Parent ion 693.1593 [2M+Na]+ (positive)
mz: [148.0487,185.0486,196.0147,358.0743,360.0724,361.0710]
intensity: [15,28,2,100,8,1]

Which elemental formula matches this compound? C14H14FN5O2S
Exercise: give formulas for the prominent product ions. 358.0743 C14H14FN5NaO2S+; 185.0486 C9H7FN2Na+
Top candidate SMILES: CCc1nc(CS(=O)(=O)c2nccn2-c2cccc(F)c2)n[nH]1
Instrument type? Bruker timsTOF Pro 2
Which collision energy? 60 eV
CCS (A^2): 248.7
